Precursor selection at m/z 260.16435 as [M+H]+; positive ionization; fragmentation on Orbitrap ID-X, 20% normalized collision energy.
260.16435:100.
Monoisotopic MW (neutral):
259.1572
What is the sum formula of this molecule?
C16H21NO2
The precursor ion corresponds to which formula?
C16H22NO2+
